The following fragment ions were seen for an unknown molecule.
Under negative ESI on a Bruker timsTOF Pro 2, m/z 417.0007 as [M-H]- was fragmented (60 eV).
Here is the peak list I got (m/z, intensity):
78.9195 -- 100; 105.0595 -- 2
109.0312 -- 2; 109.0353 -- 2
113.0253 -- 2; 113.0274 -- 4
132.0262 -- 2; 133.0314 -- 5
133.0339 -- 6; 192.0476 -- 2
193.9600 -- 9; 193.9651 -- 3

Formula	C17H12BrFN4O3
Smiles	COC(=O)c1cc(NC(=O)c2cn(-c3ccccc3Br)nn2)ccc1F
